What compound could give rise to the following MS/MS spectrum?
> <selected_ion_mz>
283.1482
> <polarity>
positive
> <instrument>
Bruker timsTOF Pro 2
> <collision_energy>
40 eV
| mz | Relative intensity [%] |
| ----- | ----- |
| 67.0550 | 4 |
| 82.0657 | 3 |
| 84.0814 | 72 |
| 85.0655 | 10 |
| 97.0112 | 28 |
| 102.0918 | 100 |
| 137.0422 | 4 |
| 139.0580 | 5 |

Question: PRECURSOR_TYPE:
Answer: [M+H]+
Question: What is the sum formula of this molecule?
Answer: C14H22N2O2S
Question: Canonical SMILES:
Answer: CC(CNC(=O)N1CCCC1CO)Cc1cccs1
